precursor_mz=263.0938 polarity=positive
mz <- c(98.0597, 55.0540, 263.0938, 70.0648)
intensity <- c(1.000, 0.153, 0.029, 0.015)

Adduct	[M+H]+
Candidate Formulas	C12H11FN4O2 (-0.3 ppm), C14H15ClN2O (-2.9 ppm), C6H17Cl2FN6 (-4.0 ppm), C9H12F2N4O3 (-4.7 ppm); 14 CHNOPSFCl formulas within 5 ppm
Formula	C12H11FN4O2
Rdbe	9
Smiles	O=C(c1nnc(-c2ccc(F)cn2)o1)N1CCCC1
Instrument	Orbitrap ID-X
Collision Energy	NCE 30%
